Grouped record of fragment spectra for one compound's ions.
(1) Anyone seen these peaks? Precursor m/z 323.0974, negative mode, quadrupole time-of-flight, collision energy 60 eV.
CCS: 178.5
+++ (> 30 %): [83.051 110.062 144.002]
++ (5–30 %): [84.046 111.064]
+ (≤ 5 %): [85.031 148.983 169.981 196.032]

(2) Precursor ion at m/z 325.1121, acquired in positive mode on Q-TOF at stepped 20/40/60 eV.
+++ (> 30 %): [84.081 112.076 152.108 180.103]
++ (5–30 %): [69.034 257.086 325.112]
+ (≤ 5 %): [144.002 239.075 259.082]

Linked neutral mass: 324.1047 from 323.0974 as [M-H]-; 324.1048 from 325.1121 as [M+H]+
Formula	C16H18ClFN2O2
Fragments	from the [M-H]- precursor, 144.002 C6H4ClFN-, 84.046 C4H6NO-, 83.051 C5H7O-
Smiles	O=C(Nc1ccc(Cl)c(F)c1)C1CCCN(C(=O)C2CC2)C1
